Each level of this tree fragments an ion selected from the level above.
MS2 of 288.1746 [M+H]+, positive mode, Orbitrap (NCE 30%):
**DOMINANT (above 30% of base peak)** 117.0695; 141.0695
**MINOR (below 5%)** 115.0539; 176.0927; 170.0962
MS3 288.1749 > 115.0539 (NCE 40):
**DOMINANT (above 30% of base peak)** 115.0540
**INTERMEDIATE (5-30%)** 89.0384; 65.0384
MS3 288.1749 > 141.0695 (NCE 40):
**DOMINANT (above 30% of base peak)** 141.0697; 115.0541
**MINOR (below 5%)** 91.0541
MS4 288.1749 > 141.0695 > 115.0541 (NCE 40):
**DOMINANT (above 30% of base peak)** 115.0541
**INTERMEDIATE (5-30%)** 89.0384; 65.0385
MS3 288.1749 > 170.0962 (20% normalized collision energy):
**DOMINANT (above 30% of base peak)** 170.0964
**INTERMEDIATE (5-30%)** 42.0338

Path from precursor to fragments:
C21H22N+ -(C12H15N)-> C9H7+
C21H22N+ -(C10H13N)-> C11H9+ -(C2H2)-> C9H7+
C21H22N+ -(C9H10)-> C12H12N+
What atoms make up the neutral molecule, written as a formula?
C21H21N
Chemical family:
Naphthalenes
Deduced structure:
CN(CC=Cc1ccccc1)Cc1cccc2ccccc12
Chemical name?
Naftifine
